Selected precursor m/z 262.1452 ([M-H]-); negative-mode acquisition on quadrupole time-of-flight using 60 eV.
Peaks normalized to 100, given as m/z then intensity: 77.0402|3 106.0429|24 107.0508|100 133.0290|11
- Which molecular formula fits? C15H21NO3
- Interpreted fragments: 133.0290 C8H5O2-; 107.0508 C7H7O-; 106.0429 C7H6O-
- RDBE: 6
- Which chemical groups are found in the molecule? amide, phenol, alcohol, benzene ring
- What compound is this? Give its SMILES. O=C(Cc1ccccc1O)NCC1(O)CCCCC1
